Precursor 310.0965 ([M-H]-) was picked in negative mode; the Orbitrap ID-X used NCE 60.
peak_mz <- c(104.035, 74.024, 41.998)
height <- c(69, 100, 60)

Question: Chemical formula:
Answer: C14H18ClN3O3
Question: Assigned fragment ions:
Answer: 41.998 CNO-
Question: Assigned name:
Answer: 1-[5-chloro-2-(propan-2-yl)pyrimidine-4-carbonyl]-3-methylpyrrolidine-3-carboxylic acid
Question: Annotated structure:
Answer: CC(C)c1ncc(Cl)c(C(=O)N2CCC(C)(C(=O)O)C2)n1
